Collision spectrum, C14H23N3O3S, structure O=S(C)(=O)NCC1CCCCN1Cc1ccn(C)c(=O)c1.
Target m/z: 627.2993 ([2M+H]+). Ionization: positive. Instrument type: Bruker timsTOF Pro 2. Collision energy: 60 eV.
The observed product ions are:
high (30-100%): [314.1530 [C14H24N3O3S+]]
mid (5-30%): [219.1536 219.1496 [C13H19N2O+] 206.0936 177.1039 [C10H13N2O+] 170.0839 112.0974]
low (0-5%): [191.0842 [C7H15N2O2S+] 151.0899 [C5H15N2OS+] 122.0610 [C7H8NO+]]
